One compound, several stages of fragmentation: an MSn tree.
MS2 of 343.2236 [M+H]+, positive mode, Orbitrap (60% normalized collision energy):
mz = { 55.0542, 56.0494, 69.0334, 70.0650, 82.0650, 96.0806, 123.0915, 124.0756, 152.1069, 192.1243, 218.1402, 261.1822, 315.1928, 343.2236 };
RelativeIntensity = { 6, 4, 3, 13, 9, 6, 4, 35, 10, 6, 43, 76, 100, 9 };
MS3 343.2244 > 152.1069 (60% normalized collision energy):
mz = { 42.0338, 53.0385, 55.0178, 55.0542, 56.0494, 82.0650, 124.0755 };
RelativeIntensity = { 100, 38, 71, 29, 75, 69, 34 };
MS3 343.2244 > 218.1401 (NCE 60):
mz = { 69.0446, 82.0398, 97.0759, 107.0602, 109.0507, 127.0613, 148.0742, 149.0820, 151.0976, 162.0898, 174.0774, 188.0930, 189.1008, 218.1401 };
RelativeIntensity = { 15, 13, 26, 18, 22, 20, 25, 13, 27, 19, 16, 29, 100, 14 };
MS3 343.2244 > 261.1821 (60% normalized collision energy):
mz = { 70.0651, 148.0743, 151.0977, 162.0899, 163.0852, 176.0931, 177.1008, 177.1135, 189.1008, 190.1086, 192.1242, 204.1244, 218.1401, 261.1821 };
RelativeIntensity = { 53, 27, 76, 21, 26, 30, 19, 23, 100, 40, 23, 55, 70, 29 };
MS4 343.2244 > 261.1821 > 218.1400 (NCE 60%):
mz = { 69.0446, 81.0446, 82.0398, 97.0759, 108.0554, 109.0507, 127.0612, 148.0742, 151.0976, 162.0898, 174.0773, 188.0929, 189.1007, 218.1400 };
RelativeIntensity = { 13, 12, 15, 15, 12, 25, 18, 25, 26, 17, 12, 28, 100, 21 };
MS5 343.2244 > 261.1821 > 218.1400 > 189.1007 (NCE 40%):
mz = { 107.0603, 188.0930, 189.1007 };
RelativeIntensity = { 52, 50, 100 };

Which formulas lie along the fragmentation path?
C18H27N6O+ -(C9H13N5)-> C9H14NO+
C18H27N6O+ -(C7H11NO)-> C11H16N5+
C18H27N6O+ -(C5H6O)-> C13H21N6+ -(C2H5N)-> C11H16N5+ -(C2H5)-> C9H11N5+
Neutral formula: C18H26N6O. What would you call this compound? 1-CYCLOBUTANECARBONYL-4-{3-METHYL-5-PROPYL-[1,2,4]TRIAZOLO[4,3-A]PYRIMIDIN-7-YL}PIPERAZINE. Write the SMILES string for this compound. CCCc1cc(N2CCN(C(=O)C3CCC3)CC2)nc2nnc(C)n12.
